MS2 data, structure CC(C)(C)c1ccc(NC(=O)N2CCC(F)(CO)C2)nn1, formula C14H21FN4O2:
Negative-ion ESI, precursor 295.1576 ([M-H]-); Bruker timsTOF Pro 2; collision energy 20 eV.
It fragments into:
295.159   25 | 275.152   100 | 176.083   55 | 150.103   10 | 80.051   8
CCS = 176.1
